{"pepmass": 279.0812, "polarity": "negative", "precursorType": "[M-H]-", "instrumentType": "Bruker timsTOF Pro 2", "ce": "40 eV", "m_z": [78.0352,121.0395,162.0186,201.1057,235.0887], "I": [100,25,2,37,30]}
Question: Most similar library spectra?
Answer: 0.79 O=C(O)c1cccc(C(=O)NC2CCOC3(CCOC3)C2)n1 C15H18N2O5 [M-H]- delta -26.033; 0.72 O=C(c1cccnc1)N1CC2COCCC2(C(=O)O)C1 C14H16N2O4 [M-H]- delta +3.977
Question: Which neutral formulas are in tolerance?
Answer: C13H16N2O3S (+1.1 ppm), C13H14ClFN4 (-2.2 ppm), C7H17N6O2PS (+4.8 ppm), C11H15F3N2OS (+9.8 ppm); 35 CHNOPSFCl formulas within 10 ppm
Question: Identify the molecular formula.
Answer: C13H16N2O3S
Question: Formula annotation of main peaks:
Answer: 235.0887 C12H15N2OS-; 121.0395 C6H5N2O-; 78.0352 C5H4N-
Question: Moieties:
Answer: carboxylic acid, amide, thioether, pyridine
Question: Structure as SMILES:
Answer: CC1(CNC(=O)c2ccc(C(=O)O)nc2)CCCS1
Question: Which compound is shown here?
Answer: 5-{[(2-methylthiolan-2-yl)methyl]carbamoyl}pyridine-2-carboxylic acid
